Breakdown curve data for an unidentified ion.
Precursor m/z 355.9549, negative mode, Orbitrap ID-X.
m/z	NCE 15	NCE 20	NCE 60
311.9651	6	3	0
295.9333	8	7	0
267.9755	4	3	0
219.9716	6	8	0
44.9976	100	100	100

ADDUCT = [M+HCOO]-
FORMULA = C13H7Cl2NO2S
SMILES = CSc1cc(-c2ccc(Cl)c(Cl)c2)oc(=O)c1C#N
